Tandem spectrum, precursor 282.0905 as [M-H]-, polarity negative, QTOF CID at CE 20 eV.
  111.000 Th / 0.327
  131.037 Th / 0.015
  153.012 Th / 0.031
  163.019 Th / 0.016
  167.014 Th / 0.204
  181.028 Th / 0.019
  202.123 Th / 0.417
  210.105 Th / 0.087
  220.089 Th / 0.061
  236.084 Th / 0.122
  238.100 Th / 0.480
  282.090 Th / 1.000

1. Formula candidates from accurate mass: C14H18ClNO3 (+0.9 ppm), C13H18NO4P (+1.5 ppm), C9H19Cl2N5O (+3.9 ppm), C7H12F3N7O2 (-9.5 ppm); 27 CHNOPSFCl formulas within 10 ppm
2. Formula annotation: C14H18ClNO3
3. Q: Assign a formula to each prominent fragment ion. 238.100 C13H17ClNO-, 202.123 C13H16NO-, 111.000 C6H4Cl-
4. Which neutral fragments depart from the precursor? CO2 (carbon dioxide) to 238.100
5. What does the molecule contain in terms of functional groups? carboxylic acid, amide, benzene ring, aryl chloride
6. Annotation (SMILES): CC(C)(C)CN(CC(=O)O)C(=O)c1cccc(Cl)c1
